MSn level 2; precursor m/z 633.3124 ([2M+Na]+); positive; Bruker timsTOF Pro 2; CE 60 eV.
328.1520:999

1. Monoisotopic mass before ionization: 305.1627
2. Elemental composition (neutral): C17H23NO4
3. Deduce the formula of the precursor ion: C34H46N2NaO8+
